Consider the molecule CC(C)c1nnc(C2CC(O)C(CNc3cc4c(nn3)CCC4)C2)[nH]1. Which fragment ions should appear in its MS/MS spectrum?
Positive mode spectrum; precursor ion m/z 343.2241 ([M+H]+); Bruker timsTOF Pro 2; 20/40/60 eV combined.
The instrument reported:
343.2247:999 190.1343:514 148.0873:399 136.0875:365 325.2141:231 162.1031:165 175.1105:123 174.1030:102 178.1343:34 119.0609:31 160.0869:30 92.0504:29
Ion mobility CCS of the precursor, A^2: 194.1
